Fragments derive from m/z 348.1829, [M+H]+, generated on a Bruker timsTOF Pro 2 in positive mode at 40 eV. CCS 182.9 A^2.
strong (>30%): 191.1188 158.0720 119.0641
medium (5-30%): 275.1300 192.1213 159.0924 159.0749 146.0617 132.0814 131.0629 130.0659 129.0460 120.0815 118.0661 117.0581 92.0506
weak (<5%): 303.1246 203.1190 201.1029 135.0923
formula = C20H21N5O
groups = lactam; benzene ring; pyridine
smiles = C1C(=O)N(CC)C(c2cccnc2)C1CNc1cnc2ccccc2n1
